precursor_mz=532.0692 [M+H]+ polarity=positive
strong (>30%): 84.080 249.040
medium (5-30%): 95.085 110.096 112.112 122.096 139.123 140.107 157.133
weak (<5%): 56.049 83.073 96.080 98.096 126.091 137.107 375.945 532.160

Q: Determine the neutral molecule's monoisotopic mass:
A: 531.0631
Q: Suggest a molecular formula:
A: C21H21F3IN3O2
Q: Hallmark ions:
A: 84.080 = tetrahydropyridinium (piperidine type)
Q: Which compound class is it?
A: Benzoic acids and derivatives
Q: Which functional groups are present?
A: amide; alcohol; secondary amine; aniline nitrogen; benzene ring; piperidine; aryl fluoride
Q: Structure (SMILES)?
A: O=C(c1ccc(F)c(F)c1Nc1ccc(I)cc1F)N1CC(O)(C2CCCCN2)C1
Q: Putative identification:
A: Cobimetinib
Q: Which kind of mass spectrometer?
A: Orbitrap ID-X
Q: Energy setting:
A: 30% (normalized)
